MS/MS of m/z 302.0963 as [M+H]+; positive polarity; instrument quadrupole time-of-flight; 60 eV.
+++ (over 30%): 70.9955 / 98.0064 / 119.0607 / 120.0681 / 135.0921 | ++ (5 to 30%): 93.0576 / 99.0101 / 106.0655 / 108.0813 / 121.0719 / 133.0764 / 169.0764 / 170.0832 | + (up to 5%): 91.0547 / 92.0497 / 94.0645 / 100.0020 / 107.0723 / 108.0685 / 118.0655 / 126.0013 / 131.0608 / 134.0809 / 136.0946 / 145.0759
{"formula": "C15H15N3O2S", "smiles": "C1(=O)CCN(C(=O)Cc2cscn2)c2ccccc2N1C", "name": "1-methyl-5-[2-(1,3-thiazol-4-yl)acetyl]-2,3,4,5-tetrahydro-1H-1,5-benzodiazepin-2-one"}
